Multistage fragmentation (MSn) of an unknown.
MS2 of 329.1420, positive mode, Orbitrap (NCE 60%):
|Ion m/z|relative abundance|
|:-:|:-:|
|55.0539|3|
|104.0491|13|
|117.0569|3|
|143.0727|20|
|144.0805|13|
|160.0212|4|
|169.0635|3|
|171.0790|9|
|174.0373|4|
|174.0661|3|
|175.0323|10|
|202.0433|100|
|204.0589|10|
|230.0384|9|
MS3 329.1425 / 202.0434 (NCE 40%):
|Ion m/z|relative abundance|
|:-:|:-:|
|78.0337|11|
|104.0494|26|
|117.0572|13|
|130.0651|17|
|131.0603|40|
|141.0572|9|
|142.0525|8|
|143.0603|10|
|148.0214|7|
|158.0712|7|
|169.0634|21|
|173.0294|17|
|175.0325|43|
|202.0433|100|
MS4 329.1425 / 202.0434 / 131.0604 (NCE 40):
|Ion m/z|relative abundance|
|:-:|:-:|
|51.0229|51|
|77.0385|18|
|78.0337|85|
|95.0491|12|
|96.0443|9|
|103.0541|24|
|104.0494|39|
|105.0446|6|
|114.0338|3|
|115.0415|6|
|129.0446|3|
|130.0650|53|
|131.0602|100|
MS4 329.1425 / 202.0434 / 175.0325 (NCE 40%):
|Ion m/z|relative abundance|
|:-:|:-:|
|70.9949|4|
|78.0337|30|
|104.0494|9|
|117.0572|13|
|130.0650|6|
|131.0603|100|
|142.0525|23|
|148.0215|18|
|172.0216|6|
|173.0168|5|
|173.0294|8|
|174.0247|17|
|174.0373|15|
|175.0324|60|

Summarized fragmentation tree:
C17H21N4OS+, minus C7H13NO gives C10H8N3S+, minus CHN gives C9H7N2S+
Q: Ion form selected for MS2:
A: [M+H]+
Q: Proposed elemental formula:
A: C17H20N4OS
Q: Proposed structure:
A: O=C(CSc1ccc(-c2ccncc2)nn1)NC1CCCCC1
